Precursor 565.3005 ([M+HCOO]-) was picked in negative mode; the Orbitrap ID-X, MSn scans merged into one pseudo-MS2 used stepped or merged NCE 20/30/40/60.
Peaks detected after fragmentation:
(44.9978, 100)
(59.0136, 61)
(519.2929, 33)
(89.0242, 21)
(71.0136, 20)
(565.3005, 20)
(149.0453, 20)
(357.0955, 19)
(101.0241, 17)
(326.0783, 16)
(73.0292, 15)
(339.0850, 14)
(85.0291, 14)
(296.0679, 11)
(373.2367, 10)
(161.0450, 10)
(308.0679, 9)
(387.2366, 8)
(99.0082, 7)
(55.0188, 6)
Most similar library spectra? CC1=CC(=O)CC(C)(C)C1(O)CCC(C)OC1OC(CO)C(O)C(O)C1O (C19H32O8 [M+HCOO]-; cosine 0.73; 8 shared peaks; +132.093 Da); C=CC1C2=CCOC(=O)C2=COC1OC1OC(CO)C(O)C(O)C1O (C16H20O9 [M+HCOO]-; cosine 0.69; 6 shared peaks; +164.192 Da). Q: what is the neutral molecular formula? C29H44O8. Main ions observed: 519.2929 C29H43O8-, 59.0136 C2H3O2-, 44.9978 CHO2-. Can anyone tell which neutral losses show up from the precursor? CH2O2 (formic acid from the adduct) to 519.2929. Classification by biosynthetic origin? Terpenoids; Steroids; Cardenolides. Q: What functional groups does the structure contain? lactone; alcohol; glycoside; steroid-type tetracycle. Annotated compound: Evomonoside. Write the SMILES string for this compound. CC1OC(OC2CCC3(C)C(CCC4C3CCC3(C)C(C5=CC(=O)OC5)CCC43O)C2)C(O)C(O)C1O. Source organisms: Erysimum marshallii, Thevetia peruviana, Thevetia ahouai.
